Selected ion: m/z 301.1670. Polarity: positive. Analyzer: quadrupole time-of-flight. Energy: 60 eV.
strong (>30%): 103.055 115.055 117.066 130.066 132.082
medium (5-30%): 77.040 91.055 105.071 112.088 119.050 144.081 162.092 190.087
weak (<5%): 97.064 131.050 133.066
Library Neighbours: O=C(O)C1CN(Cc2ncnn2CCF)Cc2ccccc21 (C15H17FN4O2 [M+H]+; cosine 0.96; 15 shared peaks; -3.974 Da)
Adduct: [M+H]+
Candidate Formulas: C16H20N4O2 (+3.7 ppm), C15H24O6 (+8.1 ppm), C13H26F2O3S (+8.8 ppm); 25 CHNOPSFCl formulas within 10 ppm
Formula: C16H20N4O2
Smiles: CCc1nnc(CN2Cc3ccccc3C(C(=O)O)C2)n1C
